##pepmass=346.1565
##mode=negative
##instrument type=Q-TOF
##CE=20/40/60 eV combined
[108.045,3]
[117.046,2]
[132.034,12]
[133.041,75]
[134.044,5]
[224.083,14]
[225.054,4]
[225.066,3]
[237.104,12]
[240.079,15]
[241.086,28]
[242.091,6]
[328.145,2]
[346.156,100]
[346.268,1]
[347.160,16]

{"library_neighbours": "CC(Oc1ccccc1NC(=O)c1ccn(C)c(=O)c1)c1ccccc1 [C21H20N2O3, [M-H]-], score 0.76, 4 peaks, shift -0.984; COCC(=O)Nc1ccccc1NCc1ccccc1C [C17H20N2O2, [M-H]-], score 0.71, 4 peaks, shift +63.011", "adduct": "[M-H]-", "formula": "C21H21N3O2", "smiles": "Cc1ccccc1CNc1ccccc1NC(=O)c1ccc(=O)n(C)c1"}
